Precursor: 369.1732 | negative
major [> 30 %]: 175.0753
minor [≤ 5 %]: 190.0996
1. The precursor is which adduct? [M-H]-
2. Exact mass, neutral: 370.1805
3. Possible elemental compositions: C20H23FN4O2 (-0.1 ppm), C21H27N2O2P (-1.5 ppm), C12H30N6O3S2 (-4.3 ppm), C18H28FN2O3P (-4.5 ppm); 32 CHNOPSFCl formulas within 5 ppm
4. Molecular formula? C20H23FN4O2
5. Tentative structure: Cc1nc2c(c(C)c1CC(=O)NC(C)(C)c1ccc(F)cc1)c(=O)[nH]n2C
6. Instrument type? Orbitrap ID-X
7. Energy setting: NCE 60%
